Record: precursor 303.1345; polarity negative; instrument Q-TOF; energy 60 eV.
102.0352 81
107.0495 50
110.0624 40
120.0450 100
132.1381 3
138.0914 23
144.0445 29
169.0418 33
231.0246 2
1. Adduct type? [M-H]-
2. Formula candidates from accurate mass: C10H21N6O3P (+1.6 ppm), C16H20N2O4 (-1.7 ppm), C17H21FN2S (+2.7 ppm), C9H17FN8O3 (+3.3 ppm); 31 CHNOPSFCl formulas within 10 ppm
3. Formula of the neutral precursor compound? C16H20N2O4
4. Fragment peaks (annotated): 120.0450 C7H6NO-, 107.0495 C7H7O-, 102.0352 C7H4N-
5. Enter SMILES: NC(=O)c1cccc(C(=O)N2CCCCC2CCC(=O)O)c1
